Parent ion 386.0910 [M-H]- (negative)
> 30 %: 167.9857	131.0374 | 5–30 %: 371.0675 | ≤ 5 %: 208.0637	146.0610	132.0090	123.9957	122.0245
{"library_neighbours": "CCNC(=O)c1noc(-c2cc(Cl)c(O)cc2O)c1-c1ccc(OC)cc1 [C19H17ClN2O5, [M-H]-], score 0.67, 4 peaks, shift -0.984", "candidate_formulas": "C19H18ClN3O4 (-0.8 ppm), C10H20ClFN7O4P (-1.1 ppm), C14H21ClF3N3O2S (-3.2 ppm); 75 CHNOPSFCl formulas within 5 ppm", "formula": "C19H18ClN3O4", "class": "Pyrazoles", "smiles": "CCNC(=O)c1[nH]nc(-c2cc(Cl)c(O)cc2O)c1-c1ccc(OC)cc1", "instrument": "Orbitrap ID-X", "collision_energy": "NCE 45%"}
